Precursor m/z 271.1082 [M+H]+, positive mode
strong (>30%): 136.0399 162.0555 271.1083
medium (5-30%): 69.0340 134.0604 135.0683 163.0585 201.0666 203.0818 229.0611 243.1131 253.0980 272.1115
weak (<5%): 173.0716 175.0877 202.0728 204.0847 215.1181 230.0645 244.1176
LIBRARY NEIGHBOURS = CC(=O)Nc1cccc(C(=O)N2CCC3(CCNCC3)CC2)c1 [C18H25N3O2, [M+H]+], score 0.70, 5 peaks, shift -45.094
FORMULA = C15H14N2O3
FRAGMENTS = 229.0611 C12H9N2O3+, 162.0555 C9H8NO2+, 136.0399 C7H6NO2+
SMILES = O=C(c1cc(C2CC2)on1)N1CCOc2ccccc21
INSTRUMENT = Bruker timsTOF Pro 2
COLLISION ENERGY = 20 eV
CCS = 158.9
